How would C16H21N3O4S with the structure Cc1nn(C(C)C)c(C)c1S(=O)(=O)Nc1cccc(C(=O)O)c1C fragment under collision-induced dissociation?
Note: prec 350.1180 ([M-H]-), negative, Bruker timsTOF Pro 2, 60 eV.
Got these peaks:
mass = 77.9663 | i = 136 | ann = NO2S-
mass = 94.0542 | i = 163 | ann = C5H6N2-
mass = 95.0621 | i = 436 | ann = C5H7N2-
mass = 105.0586 | i = 36 | ann = C7H7N-
mass = 137.1090 | i = 999 | ann = C8H13N2-
mass = 174.0345 | i = 198 | ann = C5H8N3O2S-
mass = 201.0706 | i = 39 | ann = C8H13N2O2S-
mass = 216.0817 | i = 152
